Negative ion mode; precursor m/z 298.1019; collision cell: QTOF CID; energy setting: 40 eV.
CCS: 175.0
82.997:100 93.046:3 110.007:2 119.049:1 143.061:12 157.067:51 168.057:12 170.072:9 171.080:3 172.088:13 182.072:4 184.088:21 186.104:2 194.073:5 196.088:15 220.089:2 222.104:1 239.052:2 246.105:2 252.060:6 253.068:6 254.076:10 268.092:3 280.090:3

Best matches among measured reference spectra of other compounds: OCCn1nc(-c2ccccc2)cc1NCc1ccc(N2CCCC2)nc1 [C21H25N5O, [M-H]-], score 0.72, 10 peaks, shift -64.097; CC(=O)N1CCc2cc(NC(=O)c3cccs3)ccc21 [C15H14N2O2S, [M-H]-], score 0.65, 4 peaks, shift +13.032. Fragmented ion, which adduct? [M-H]-. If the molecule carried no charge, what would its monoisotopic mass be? 299.1092. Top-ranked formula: C16H17N3OS. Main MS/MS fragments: 196.088 C12H10N3-; 184.088 C11H10N3-; 172.088 C10H10N3-; 143.061 C9H7N2-; 82.997 C4H3S-. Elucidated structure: OCCn1nc(-c2ccccc2)cc1NCc1ccsc1.
